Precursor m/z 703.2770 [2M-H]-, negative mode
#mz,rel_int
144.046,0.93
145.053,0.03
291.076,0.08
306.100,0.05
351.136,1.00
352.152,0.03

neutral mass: 352.1423
formula: C20H20N2O4
smiles: [nH]1cc(C(=O)NC(CCO)c2ccc(OC)cc2)c2ccccc2c1=O
instrument: Bruker timsTOF Pro 2
collision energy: 60 eV
ccs: 258.4
